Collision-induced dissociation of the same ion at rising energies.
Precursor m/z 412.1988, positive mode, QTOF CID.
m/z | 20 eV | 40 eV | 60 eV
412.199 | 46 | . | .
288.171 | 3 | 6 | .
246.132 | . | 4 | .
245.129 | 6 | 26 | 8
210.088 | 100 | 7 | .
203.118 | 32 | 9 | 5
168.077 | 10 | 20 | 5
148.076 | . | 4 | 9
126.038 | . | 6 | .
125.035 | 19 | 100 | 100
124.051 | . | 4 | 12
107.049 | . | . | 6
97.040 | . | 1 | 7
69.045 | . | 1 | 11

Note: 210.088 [C9H12N3O3+] is the top peak at low CE, replaced by 125.035 [C5H5N2O2+] once the energy is high.
adduct	[M+H]+
fragments	245.129 C14H17N2O2+; 210.088 C9H12N3O3+; 203.118 C12H15N2O+; 168.077 C7H10N3O2+; 125.035 C5H5N2O2+; 124.051 C5H6N3O+; 69.045 C3H5N2+
formula	C21H25N5O4
smiles	COc1cccc(-n2nc(C)c(C3COCCN3C(=O)c3cn(C)c(=O)[nH]3)c2C)c1
